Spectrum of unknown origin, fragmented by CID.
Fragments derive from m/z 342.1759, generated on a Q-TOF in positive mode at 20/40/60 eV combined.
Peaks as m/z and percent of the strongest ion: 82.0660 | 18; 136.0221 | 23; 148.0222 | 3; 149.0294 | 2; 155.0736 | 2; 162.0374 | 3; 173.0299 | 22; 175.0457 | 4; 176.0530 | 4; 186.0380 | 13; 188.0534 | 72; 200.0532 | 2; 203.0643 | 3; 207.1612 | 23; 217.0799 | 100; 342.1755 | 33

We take [M+H]+, so the intact neutral weighs 342.1759 - 1.0073 = 341.1686 Da.
With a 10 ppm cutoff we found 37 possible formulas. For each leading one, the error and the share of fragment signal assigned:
C15H24FN5OS +0.2 ppm, 89%
C12H22F3N5O3 +3.4 ppm, 77%
C18H23N5S +3.5 ppm, 94%
C10H27N7O2S2 +5.4 ppm, 60%
Going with C18H23N5S here - most fragments fit it, +3.5 ppm off, RDBE 10.
Reading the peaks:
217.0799 C12H13N2S+, loss of C6H11N3
207.1612 C11H19N4+, loss of C7H5NS
188.0534 C11H10NS+, loss of C7H14N4
186.0380 C11H8NS+, loss of C7H16N4
173.0299 C10H7NS+, loss of C8H17N4
136.0221 C7H6NS+, loss of C11H18N4
82.0660 C5H8N+, loss of C13H16N4S
Fragments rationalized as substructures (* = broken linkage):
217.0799 *CN1CCCC1c1nc2ccccc2s1
207.1612 *C1CCCN1Cc1ncnn1CC(C)C
188.0534 *CCCC(*)c1nc2ccccc2s1
186.0380 *CCCC(*)c1nc2ccccc2s1
The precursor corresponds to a C18H23N5S species with structure CC(C)Cn1ncnc1CN1CCCC1c1nc2ccccc2s1.
